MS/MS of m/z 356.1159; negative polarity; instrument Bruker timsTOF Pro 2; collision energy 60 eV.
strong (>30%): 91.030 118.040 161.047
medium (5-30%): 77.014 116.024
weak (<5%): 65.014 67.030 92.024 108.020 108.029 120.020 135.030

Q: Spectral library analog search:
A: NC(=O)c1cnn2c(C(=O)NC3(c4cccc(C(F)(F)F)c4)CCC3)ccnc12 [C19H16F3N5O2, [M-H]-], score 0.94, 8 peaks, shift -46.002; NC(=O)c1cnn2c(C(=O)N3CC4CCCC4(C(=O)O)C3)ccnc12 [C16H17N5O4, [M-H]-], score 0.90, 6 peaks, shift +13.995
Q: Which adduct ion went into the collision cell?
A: [M-H]-
Q: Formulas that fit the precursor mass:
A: C20H15N5O2 (+1.7 ppm), C11H22Cl2FN7O (-4.2 ppm), C11H22F2N5O2PS (+8.9 ppm); 73 CHNOPSFCl formulas within 10 ppm
Q: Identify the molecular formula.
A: C20H15N5O2
Q: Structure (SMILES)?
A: c12nccc(C(=O)Nc3ccccc3-c3ccccc3)n1ncc2C(N)=O
